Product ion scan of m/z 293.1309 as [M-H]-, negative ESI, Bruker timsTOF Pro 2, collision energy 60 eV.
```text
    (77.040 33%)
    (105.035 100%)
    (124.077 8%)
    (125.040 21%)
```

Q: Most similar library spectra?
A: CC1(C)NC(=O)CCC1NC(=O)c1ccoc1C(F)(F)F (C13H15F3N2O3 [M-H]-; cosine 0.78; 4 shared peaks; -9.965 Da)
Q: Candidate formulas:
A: C15H19FN2O3 (+0.7 ppm), C9H20FN6O2P (+4.2 ppm), C8H16F2N8O2 (+5.9 ppm); 26 CHNOPSFCl formulas within 10 ppm
Q: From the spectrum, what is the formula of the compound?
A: C15H19FN2O3
Q: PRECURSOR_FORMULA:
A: C15H18FN2O3-
Q: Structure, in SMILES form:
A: CC1(C)NC(=O)CCC1NC(=O)c1ccc(CO)c(F)c1
